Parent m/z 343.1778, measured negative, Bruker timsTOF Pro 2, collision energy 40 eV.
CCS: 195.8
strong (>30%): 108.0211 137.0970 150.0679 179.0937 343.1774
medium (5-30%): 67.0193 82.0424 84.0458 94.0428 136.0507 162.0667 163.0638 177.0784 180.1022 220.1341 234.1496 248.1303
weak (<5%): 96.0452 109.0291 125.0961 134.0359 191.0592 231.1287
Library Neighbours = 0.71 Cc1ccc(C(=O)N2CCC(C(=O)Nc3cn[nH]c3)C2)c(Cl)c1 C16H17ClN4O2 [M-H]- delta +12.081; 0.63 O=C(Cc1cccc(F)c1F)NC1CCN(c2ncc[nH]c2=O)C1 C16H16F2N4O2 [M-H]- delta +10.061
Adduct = [M-H]-
Neutral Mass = 344.1848
Formula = C18H24N4O3
Fragments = 248.1303 C14H18NO3-; 220.1341 C13H18NO2-; 179.0937 C8H11N4O-; 150.0679 C7H8N3O-; 137.0970 C9H13O-; 108.0211 C4H2N3O-; 94.0428 C4H4N3-; 82.0424 C3H4N3-
Groups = amide, pyrrolidine, furan, pyrazole
Smiles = Cc1oc(C(C)(C)C)cc1C(=O)N1CCC(C(=O)Nc2cn[nH]c2)C1
